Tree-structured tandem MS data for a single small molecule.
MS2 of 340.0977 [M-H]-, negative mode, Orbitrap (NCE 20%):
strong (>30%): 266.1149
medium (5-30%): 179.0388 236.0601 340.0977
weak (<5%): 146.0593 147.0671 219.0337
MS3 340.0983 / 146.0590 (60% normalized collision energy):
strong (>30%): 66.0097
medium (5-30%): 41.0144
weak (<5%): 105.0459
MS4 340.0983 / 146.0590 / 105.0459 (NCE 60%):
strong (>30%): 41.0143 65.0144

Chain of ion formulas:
C15H14N7OS-, minus C8H8N3OS gives C7H6N4-, minus CHN2 gives C6H5N2-
1. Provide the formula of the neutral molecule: C15H15N7OS
2. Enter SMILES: c1cncc(C=NNC(=O)CSc2nc3nc(C)cc(C)n3n2)c1
